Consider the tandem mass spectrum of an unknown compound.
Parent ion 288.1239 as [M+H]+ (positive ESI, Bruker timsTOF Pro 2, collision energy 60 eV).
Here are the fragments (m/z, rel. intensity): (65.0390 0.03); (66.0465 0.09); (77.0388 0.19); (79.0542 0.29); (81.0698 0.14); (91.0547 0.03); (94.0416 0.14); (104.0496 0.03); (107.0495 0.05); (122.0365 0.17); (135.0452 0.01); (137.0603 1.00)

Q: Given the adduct [M+H]+, what is the neutral mass? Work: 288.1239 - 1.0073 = 287.1166 Da.
Formula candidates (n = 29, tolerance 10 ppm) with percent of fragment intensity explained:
C9H17N7O2S +0.6 ppm, 100%
C13H18FNO5 -1.0 ppm, 100%
C16H17NO4 +3.0 ppm, 100%
C11H18ClN5O2 +6.0 ppm, 100%
Tie-break: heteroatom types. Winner C16H17NO4 (+3.0 ppm, RDBE 9); runner-up C9H17N7O2S needs more element kinds.
Product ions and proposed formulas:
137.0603 C8H9O2+, loss of C8H9NO2
122.0365 C7H6O2+, loss of C9H12NO2
94.0416 C6H6O+, loss of C10H12NO3
81.0698 C6H9+, loss of C10H9NO4
79.0542 C6H7+, loss of C10H11NO4
77.0388 C6H5+, loss of C10H13NO4; phenyl
66.0465 C5H6+, loss of C11H12NO4
Possible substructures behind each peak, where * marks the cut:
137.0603 *C(=O)c1oc(CC)cc1C
Everything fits CCc1cc(C)c(C(=O)Nc2cc(C(=O)O)ccc2C)o1, a C16H17NO4 molecule.
